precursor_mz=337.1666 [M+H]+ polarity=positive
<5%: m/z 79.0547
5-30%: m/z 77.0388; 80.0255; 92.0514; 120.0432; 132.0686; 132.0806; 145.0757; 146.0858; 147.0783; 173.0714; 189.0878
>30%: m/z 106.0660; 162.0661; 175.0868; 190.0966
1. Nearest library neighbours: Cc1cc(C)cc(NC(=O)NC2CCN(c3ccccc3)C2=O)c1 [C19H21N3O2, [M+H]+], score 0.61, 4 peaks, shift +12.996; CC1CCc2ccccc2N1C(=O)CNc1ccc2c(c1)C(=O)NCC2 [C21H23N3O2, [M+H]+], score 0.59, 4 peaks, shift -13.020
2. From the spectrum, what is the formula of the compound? C19H20N4O2
3. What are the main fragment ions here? 173.0714 C10H9N2O+; 162.0661 C8H8N3O+; 132.0806 C9H10N+; 106.0660 C7H8N+; 92.0514 C6H6N+; 80.0255 C3H2N3+; 79.0547 C6H7+; 77.0388 C6H5+
4. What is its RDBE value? 12
5. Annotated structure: Cc1cc(=O)c(-c2noc(CCNc3ccccc3)n2)c2n1CCC2
6. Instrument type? Bruker timsTOF Pro 2
7. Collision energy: 60 eV
8. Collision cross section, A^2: 174.1
